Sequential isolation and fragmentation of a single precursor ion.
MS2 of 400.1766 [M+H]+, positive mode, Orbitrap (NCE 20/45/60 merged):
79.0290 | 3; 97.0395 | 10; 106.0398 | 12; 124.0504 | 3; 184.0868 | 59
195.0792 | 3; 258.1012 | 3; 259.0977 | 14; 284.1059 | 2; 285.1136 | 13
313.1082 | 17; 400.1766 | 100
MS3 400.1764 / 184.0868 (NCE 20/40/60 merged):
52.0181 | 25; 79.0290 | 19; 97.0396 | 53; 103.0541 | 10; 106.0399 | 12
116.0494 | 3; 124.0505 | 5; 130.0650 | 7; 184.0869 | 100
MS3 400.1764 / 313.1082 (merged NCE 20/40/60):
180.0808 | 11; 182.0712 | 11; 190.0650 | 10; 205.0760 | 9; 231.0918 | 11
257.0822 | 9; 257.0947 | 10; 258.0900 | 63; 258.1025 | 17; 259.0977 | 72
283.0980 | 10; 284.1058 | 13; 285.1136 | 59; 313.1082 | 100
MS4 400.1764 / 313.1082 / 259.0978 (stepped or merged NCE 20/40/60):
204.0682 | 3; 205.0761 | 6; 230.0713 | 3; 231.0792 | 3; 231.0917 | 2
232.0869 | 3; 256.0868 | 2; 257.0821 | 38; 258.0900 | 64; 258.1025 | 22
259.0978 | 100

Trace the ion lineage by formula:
C23H22N5O2+, minus C4H9NO gives C19H13N4O+
formula	C23H21N5O2
smiles	O=C(c1cccc(Nc2c(-c3ccccc3)nc3cnccn23)c1)N1CCOCC1
name	N-[3-(MORPHOLINE-4-CARBONYL)PHENYL]-2-PHENYLIMIDAZO[1,2-A]PYRAZIN-3-AMINE
